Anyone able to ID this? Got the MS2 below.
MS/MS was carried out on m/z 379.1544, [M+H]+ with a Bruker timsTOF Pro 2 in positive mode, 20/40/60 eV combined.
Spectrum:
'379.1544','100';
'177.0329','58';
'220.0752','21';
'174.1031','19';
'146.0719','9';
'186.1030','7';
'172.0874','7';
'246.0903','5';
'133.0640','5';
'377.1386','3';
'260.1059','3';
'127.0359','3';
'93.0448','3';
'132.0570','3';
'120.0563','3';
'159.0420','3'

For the [M+H]+ case the neutral comes to 379.1544 - 1.0073 = 378.1471 Da.
118 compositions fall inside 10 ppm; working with C19H18F4N4 (+1.0 ppm; RDBE 11).
Explaining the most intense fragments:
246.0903 C12H12F4N+, loss of C7H7N3
220.0752 C10H10F4N+, loss of C9H9N3
186.1030 C11H12N3+, loss of C8H7F4N
177.0329 C8H5F4+, loss of C11H14N4
174.1031 C10H12N3+, loss of C9H7F4N
172.0874 C10H10N3+, loss of C9H9F4N
146.0719 C8H8N3+, loss of C11H11F4N
Annotation: c1cccn2c(C3CCCN(Cc4cc(F)cc(C(F)(F)F)c4)C3)nnc12, C19H18F4N4
